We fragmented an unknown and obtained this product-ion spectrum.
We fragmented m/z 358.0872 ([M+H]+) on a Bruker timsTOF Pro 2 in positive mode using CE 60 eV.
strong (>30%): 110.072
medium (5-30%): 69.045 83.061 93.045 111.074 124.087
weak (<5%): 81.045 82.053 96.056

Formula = C14H16FN3O5S
Smiles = CCN(c1cnn(C)c1)S(=O)(=O)c1ccc(OCC(=O)O)c(F)c1
Name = 2-{4-[ethyl(1-methyl-1H-pyrazol-4-yl)sulfamoyl]-2-fluorophenoxy}acetic acid
